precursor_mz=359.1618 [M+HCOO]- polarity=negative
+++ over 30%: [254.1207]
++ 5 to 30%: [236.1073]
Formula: C18H22N2O3
Fragments: 254.1207 C16H16NO2-, 236.1073 C16H14NO-
Groups: amide, alcohol, benzene ring, piperidine
Smiles: NC(=O)CC1(O)CCCN(C(=O)c2ccc3c(c2)CCC=C3)C1
Instrument: Bruker timsTOF Pro 2
Collision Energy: 40 eV
Ccs: 184.5
